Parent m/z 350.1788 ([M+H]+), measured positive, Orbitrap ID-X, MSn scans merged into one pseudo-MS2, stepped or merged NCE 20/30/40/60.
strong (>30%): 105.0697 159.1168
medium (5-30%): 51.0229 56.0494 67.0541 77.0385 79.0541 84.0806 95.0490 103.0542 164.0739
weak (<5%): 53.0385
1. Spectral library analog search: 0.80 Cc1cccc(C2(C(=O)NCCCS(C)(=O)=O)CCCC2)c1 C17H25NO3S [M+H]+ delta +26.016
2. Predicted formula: C19H27NO3S
3. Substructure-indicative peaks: 84.0806 = tetrahydropyridinium (piperidine type), 77.0385 = phenyl
4. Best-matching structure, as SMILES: Cc1cccc(C2(C(=O)N3CCCC(S(C)(=O)=O)C3)CCCC2)c1
